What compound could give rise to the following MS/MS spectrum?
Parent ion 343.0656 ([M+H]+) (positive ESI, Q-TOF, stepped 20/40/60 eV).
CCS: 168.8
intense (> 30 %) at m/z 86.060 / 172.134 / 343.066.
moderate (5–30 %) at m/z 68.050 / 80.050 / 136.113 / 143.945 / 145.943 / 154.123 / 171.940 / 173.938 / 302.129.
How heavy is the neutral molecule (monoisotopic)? 342.0579. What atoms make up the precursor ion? C14H20BrN2O3+. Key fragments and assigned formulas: 172.134 C9H18NO2+; 171.940 C5H3BrNO+; 154.123 C9H16NO+; 143.945 C4H3BrN+; 136.113 C9H14N+; 86.060 C4H8NO+; 80.050 C5H6N+; 68.050 C4H6N+. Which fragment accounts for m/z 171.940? C5H3BrNO+. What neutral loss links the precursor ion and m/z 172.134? C5H2BrNO. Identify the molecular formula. C14H19BrN2O3. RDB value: 6. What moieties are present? amide, alcohol, pyrrolidine, aryl bromide. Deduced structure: O=C(c1cc(Br)c[nH]1)N1CC(O)CC1C1CCCOC1.
